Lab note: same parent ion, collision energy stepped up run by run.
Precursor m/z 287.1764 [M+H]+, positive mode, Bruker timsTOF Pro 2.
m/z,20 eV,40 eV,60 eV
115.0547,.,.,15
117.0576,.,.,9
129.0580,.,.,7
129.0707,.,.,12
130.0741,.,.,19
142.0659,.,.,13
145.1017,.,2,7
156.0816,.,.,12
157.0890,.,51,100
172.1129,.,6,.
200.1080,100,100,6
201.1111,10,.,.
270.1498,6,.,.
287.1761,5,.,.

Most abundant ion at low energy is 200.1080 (C13H14NO+); at high energy it is 157.0890 (C11H11N+).
1. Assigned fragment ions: 200.1080 C13H14NO+, 157.0890 C11H11N+, 156.0816 C11H10N+
2. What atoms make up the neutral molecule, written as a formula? C17H22N2O2
3. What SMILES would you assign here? C=CC(CO)NC(=O)c1cc2cc(C(C)(C)C)ccc2[nH]1
4. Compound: 5-tert-butyl-N-[(2R)-1-hydroxybut-3-en-2-yl]-1H-indole-2-carboxamide
